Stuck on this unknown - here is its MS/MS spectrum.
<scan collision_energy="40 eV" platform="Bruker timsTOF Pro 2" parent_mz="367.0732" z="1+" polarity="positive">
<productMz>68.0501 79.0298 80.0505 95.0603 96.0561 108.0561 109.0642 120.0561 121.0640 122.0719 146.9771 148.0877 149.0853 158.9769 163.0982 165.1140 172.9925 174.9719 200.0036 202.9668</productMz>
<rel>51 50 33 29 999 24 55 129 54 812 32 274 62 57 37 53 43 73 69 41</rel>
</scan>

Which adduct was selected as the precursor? [M+H]+. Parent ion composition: C16H17Cl2N4O2+. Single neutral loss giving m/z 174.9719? C9H12N4O. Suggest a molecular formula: C16H16Cl2N4O2. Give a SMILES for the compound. O=C(O)C(c1cccc(Cl)c1Cl)N1CCN(c2ncccn2)CC1.
